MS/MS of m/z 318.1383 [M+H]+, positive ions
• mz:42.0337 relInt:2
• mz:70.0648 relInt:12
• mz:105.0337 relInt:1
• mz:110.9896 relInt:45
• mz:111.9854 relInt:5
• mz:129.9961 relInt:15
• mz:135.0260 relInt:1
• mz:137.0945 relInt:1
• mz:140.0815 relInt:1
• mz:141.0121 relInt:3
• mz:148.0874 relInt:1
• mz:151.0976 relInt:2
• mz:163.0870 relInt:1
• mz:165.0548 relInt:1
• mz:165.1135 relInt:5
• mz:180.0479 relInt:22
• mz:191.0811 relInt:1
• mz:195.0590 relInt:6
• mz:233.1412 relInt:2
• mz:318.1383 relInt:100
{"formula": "C15H19N5OS", "fragments": "195.0590 C9H11N2OS+; 180.0479 C9H10NOS+; 165.1135 C8H13N4+; 110.9896 C5H3OS+; 70.0648 C4H8N+", "smiles": "CN(C)c1cc(N2CCN(C(=O)c3cccs3)CC2)cnn1", "instrument": "Orbitrap ID-X", "collision_energy": "NCE 15/20/45/60 merged"}
